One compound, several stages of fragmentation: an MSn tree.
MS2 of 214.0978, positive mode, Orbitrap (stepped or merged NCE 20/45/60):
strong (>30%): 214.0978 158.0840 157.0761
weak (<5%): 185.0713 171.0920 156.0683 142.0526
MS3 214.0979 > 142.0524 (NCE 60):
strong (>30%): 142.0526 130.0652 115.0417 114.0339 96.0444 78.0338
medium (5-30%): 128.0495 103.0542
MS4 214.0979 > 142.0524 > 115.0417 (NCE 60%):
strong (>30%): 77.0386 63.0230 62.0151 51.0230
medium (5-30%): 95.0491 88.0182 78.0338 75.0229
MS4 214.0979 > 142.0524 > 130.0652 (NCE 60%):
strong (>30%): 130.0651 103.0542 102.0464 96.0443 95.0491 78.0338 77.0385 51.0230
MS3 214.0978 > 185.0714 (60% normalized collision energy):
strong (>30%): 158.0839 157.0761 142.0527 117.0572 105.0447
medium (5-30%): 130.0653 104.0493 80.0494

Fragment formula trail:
C12H12N3O+ -(C3H6NO)-> C9H6N2+ -(CHN)-> C8H5N+
C12H12N3O+ -(CH3N)-> C11H9N2O+
{"adduct": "[M+H]+", "formula": "C12H11N3O", "smiles": "[nH]1c(-c2ccncc2)cc2c1CCNC2=O"}
